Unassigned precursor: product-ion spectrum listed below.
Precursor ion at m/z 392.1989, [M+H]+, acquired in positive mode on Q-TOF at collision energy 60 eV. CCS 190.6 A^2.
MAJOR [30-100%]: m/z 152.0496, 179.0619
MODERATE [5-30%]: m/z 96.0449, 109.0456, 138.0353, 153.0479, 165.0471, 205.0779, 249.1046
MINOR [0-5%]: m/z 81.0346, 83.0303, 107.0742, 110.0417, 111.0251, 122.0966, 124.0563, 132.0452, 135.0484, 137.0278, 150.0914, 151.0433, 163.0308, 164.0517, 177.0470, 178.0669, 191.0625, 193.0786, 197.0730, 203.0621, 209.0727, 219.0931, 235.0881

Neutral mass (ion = [M+H]+): 392.1989 - 1.0073 = 391.1916 Da.
formula_candidates=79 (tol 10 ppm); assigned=C20H26FN3O4; error=+2.3 ppm; rdbe=9
Key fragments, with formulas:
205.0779 C11H10FN2O+, loss of C9H17NO3
179.0619 C9H8FN2O+, loss of C11H19NO3
165.0471 C8H6FN2O+, loss of C12H21NO3
153.0479 C7H6FN2O+, loss of C13H21NO3
138.0353 C7H5FNO+, loss of C13H22N2O3
Hit: 2-cyclopropyl-2-ethoxy-N-{[4-(4-fluoro-1,3-benzoxazol-2-yl)-2-methylmorpholin-2-yl]methyl}acetamide, C20H26FN3O4, CCOC(C(=O)NCC1(C)CN(c2nc3c(F)cccc3o2)CCO1)C1CC1
